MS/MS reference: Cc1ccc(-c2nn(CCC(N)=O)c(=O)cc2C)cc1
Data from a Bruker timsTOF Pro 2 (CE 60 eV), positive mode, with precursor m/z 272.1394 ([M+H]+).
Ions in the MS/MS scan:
m/z        int        assignment
91.055     1000       C7H7+
93.058     186
94.030     203        C5H4NO+
106.066    125
108.082    162
117.057    66
118.065    49
127.055    85
128.062    179
129.070    324
130.066    79
131.074    52
133.076    152
156.081    277
157.065    60
158.085    72         C10H10N2+
172.090    76
173.108    78         C11H13N2+
185.072    66         C11H9N2O+
201.103    436        C12H13N2O+
